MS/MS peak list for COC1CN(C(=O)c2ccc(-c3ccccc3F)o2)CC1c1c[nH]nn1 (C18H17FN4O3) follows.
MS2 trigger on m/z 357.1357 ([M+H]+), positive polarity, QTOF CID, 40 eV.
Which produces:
<mz>80.0501 92.0501 123.0246 133.0452 189.0351</mz>
<int>0.05 0.02 0.03 0.65 1.00</int>
